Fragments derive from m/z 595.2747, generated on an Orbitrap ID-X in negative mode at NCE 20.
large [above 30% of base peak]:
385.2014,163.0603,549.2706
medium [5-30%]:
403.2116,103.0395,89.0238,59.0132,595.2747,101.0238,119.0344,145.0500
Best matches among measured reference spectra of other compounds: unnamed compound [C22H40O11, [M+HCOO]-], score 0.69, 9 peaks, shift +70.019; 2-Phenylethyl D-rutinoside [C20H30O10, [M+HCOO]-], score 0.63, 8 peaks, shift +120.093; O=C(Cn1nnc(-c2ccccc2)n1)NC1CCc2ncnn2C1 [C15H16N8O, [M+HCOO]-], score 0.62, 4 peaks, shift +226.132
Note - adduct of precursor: [M+HCOO]-
Candidate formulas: C22H45ClF2N4O5S (-0.4 ppm), C29H42O10 (-2.4 ppm), C24H39N8O5P (-2.9 ppm), C23H47Cl2F2N4O2P (-3.0 ppm), C25H37F2N8O2P (+3.6 ppm); 173 CHNOPSFCl formulas within 5 ppm
Candidate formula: C29H42O10
Classify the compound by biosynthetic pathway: Terpenoids / Steroids / Cardenolides
Top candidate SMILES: O1C(C)C(O)C(O)C(O)C1OC1CCC2(C=O)C3CCC4(C)C(C5=CC(=O)OC5)CCC4(O)C3CCC2(O)C1
Known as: Convallatoxin
